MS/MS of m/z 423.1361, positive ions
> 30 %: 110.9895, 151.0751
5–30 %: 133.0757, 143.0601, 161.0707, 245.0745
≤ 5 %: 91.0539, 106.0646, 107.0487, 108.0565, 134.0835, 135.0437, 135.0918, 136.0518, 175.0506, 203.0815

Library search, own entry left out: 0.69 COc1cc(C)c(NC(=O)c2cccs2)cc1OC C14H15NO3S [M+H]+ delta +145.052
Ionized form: [M+H]+
Formula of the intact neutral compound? C23H22N2O4S
Any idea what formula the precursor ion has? C23H23N2O4S+
Tentative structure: COc1ccc(CC(=O)Nc2ccc3c(c2)N(C(=O)c2cccs2)CC3)cc1OC
Instrument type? Orbitrap ID-X
Collision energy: 60% (normalized)
